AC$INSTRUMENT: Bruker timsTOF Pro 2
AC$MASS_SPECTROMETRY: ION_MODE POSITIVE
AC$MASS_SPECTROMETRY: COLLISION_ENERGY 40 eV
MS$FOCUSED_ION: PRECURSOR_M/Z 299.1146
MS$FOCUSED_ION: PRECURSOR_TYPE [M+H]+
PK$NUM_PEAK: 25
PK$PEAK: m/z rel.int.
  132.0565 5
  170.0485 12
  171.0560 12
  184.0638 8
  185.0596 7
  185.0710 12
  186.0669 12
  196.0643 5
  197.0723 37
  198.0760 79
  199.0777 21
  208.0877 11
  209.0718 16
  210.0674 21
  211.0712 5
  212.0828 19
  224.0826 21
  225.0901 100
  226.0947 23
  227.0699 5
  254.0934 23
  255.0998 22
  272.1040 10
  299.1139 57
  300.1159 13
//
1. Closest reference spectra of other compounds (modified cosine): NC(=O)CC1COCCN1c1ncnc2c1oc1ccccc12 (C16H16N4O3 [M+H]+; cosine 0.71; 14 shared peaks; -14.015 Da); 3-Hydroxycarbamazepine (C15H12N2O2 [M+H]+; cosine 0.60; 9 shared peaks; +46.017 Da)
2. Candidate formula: C15H14N4O3
3. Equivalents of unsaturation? 11
4. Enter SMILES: NC(=O)C1COCCN1c1ncnc2c1oc1ccccc12
